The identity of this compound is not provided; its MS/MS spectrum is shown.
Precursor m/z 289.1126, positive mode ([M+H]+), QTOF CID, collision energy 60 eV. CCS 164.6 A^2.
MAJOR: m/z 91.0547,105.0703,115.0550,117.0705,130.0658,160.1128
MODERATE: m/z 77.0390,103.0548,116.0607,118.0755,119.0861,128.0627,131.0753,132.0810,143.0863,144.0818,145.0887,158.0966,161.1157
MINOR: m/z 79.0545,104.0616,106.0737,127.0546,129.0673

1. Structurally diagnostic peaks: 91.0547 = benzyl/tropylium
2. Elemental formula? C14H16N4OS
3. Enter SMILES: CC(C(=O)Nc1nncs1)N1CCc2ccccc2C1
